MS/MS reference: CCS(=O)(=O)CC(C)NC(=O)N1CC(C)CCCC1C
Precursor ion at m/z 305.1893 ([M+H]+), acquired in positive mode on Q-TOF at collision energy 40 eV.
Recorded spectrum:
        MZ norm. int. Annotation
  154.1238        100   C9H16NO+
   69.0704         49      C5H9+
  126.1287         35    C8H16N+
   98.0973         13    C6H12N+
  109.1019         12     C8H13+
   97.0657         10     C6H9O+
   84.0816          8    C5H10N+
  111.1173          5     C8H15+
   97.1017          3     C7H13+
   98.0606          3    C5H8NO+
  128.1443          3    C8H18N+
  112.0764          2   C6H10NO+
  136.1129          2    C9H14N+
  112.1126          2    C7H14N+
Collision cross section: 169.3
